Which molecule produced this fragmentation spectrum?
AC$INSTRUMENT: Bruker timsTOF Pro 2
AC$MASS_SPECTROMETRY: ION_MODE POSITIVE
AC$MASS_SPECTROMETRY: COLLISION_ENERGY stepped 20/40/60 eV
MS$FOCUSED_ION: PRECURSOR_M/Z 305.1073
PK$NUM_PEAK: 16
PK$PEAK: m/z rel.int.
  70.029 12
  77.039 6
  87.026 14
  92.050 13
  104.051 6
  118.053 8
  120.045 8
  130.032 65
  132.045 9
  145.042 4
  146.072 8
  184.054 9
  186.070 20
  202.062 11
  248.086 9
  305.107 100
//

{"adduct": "[M+H]+", "precursor_ion": "C14H17N4O2S+", "fragments": "186.070 C7H12N3OS+; 130.032 C5H8NOS+; 92.050 C6H6N+; 87.026 C4H7S+; 70.029 C3H4NO+", "formula": "C14H16N4O2S", "rdbe": "9", "smiles": "O=C(C1=NN(c2ccccc2)C(=O)CN1)N1CCSCC1", "name": "1-phenyl-3-(thiomorpholine-4-carbonyl)-1,4,5,6-tetrahydro-1,2,4-triazin-6-one"}
